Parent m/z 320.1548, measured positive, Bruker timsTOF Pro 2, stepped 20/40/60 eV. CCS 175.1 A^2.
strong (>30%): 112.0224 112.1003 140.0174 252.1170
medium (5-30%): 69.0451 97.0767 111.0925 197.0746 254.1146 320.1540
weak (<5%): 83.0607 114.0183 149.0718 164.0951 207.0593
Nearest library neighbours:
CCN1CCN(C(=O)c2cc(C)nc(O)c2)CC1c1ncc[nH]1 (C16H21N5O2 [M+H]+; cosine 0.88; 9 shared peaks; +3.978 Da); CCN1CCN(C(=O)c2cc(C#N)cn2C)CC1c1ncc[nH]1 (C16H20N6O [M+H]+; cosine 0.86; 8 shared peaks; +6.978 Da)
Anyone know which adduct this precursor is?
[M+H]+
Theoretical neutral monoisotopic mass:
319.1467
What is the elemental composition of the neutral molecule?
C15H21N5OS
Main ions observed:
252.1170 C12H18N3OS+, 140.0174 C6H6NOS+, 112.1003 C6H12N2+, 112.0224 C5H6NS+, 97.0767 C5H9N2+
Candidate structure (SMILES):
O=C(c1cnc(CC)s1)N1CCN(CC)C(c2ncc[nH]2)C1
Which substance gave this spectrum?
1-ethyl-4-(2-ethyl-1,3-thiazole-5-carbonyl)-2-(1H-imidazol-2-yl)piperazine
